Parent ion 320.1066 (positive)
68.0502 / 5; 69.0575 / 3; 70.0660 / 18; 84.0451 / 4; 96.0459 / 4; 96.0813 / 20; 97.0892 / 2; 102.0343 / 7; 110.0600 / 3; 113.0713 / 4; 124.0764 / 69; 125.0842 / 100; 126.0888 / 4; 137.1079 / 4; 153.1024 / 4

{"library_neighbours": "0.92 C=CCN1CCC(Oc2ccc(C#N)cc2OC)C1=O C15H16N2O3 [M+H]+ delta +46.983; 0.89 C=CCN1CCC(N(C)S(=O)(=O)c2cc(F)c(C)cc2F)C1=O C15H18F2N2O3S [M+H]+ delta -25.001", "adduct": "[M+H]+", "candidate_formulas": "C15H17N3O3S (+0.8 ppm), C12H21ClF3NOS (+2.7 ppm), C16H10FN7 (+3.6 ppm), C14H22ClNO3S (-4.9 ppm), C8H20ClFN5O3P (+5.3 ppm); 60 CHNOPSFCl formulas within 10 ppm", "formula": "C15H17N3O3S", "rdbe": "9", "smiles": "S(=O)(=O)(c1ccccc1C#N)N(C)C1CCN(CC=C)C1=O", "instrument": "Bruker timsTOF Pro 2", "collision_energy": "40 eV", "ccs": "163.7"}
